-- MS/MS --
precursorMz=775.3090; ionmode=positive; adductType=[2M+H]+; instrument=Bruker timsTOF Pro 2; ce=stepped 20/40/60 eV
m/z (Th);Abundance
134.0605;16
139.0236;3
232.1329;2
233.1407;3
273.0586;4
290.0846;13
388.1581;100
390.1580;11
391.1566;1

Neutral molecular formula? C21H25NO4S. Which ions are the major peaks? 388.1581 C21H26NO4S+, 290.0846 C15H16NO3S+, 273.0586 C15H13O3S+, 134.0605 C8H8NO+. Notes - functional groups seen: amide; sulfone; alcohol; benzene ring. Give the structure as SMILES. Cc1ccc(S(=O)(=O)Cc2ccc(C(=O)NC3CCC(O)CC3)cc2)cc1.
